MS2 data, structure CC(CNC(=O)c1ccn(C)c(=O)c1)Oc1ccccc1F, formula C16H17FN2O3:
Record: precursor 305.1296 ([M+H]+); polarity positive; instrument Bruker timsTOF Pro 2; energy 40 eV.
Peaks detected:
M/Z & abundance & ion \\
80.050 & 20 & C5H6N+ \\
108.045 & 27 & C6H6NO+ \\
109.053 & 41 & C6H7NO+ \\
136.040 & 46 &  \\
136.076 & 72 &  \\
137.084 & 100 &  \\
193.098 & 28 &  \\
Collision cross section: 172.4
